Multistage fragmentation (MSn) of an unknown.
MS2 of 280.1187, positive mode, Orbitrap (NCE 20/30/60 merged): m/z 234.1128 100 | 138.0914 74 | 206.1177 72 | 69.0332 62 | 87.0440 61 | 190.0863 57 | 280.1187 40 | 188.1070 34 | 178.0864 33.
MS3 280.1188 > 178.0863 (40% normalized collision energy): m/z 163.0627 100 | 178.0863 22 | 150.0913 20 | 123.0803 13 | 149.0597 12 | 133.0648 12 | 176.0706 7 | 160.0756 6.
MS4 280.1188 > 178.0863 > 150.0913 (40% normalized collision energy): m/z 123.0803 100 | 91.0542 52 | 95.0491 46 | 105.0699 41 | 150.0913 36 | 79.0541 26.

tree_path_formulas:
C14H18NO5+ -(C4H6O3)-> C10H12NO2+ -(CO)-> C9H12NO+
1. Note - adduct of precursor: [M+H]+
2. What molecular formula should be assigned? C14H17NO5
3. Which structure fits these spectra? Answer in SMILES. C(=O)(Nc1ccc(C)c(O)c1C)C1CCC(C(=O)O)O1
